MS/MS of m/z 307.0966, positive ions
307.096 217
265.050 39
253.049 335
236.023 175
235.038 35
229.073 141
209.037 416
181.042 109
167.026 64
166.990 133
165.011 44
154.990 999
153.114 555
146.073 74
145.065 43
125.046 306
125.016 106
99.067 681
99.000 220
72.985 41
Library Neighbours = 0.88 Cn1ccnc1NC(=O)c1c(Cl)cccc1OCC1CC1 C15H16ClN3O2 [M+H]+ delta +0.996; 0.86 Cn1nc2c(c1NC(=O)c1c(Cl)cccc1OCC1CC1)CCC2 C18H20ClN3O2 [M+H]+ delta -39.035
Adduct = [M+H]+
Formula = C14H15ClN4O2
Groups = amide; benzene ring; aryl chloride
Smiles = Cn1cnnc1NC(=O)c1c(Cl)cccc1OCC1CC1
Instrument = Bruker timsTOF Pro 2
Collision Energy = 20/40/60 eV combined
